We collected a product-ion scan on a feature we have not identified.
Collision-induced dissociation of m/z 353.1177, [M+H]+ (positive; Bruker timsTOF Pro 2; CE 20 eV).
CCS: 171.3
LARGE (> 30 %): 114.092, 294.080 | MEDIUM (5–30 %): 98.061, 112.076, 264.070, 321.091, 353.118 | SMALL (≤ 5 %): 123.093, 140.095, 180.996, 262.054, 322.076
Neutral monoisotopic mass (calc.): 352.1093
Assignment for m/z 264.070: C13H14NO3S+
Identify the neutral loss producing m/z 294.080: C2H5NO
What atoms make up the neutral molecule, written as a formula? C16H20N2O5S
What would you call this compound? 1-(1-benzofuran-7-sulfonyl)-2-(methoxymethyl)-N-methylpyrrolidine-2-carboxamide
Report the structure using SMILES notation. o1ccc2cccc(S(=O)(=O)N3CCCC3(COC)C(=O)NC)c12
